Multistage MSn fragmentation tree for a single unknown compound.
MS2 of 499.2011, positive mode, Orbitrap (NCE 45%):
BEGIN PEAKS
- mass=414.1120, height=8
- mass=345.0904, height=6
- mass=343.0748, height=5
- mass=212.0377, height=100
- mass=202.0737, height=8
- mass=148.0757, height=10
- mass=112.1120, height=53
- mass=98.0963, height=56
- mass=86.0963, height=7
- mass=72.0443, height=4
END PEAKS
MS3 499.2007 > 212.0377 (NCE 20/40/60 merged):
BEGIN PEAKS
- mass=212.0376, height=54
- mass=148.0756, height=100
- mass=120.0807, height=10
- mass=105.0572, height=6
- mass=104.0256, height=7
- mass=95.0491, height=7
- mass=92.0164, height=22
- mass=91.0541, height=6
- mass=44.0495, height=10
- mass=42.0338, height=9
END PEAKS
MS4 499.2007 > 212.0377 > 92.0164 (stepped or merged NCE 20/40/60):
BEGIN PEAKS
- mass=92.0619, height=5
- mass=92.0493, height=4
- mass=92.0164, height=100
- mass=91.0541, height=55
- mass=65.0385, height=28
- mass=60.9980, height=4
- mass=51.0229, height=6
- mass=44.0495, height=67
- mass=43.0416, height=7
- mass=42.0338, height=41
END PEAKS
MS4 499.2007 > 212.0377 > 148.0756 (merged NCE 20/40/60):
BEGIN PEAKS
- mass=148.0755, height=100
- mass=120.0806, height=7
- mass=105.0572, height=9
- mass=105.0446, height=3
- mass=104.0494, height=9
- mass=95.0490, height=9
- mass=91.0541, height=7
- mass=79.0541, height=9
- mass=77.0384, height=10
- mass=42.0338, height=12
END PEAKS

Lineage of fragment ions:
C25H31N4O5S+ -(C16H21N3O2)-> C9H10NO3S+ -(C7H4O2)-> C2H6NOS+
C25H31N4O5S+ -(C16H21N3O2)-> C9H10NO3S+ -(O2S)-> C9H10NO+
adduct: [M+H]+
formula: C25H30N4O5S
smiles: CN(C)S(=O)(=O)c1ccc(C(O)=C2C(=O)C(=O)N(CCN3CCCCC3)C2c2cccnc2)cc1
